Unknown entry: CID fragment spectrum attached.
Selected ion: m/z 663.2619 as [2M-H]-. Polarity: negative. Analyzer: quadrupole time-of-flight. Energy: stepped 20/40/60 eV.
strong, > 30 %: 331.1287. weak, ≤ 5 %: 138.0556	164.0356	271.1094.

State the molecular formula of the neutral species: C15H19F3N2O3. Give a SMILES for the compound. O=c1cc(O)cc(C)n1CC(=O)NC(C1CCCC1)C(F)(F)F.
